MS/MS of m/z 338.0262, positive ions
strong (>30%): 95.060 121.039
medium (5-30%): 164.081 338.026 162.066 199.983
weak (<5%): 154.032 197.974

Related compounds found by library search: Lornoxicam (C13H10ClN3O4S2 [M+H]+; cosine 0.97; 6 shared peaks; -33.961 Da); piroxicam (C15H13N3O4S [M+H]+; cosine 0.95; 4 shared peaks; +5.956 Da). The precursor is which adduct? [M+H]+. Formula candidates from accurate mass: C13H11N3O4S2 (-0.5 ppm), C12H13ClFNO5S (+0.7 ppm), C14H4FN7OS (+2.1 ppm), C13H6ClF2N5O2 (+3.3 ppm); 49 CHNOPSFCl formulas within 5 ppm. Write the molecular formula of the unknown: C13H11N3O4S2. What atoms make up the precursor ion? C13H12N3O4S2+. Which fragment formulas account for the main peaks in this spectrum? 199.983 C7H6NO2S2+, 164.081 C8H10N3O+, 162.066 C8H8N3O+, 121.039 C6H5N2O+, 95.060 C5H7N2+. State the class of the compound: Amino acids, peptides, and analogues. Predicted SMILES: O=C(Nc1ccccn1)C1=C(O)c2sccc2S(=O)(=O)N1C. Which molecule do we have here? tenoxicam. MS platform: Orbitrap ID-X. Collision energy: 20% (normalized).
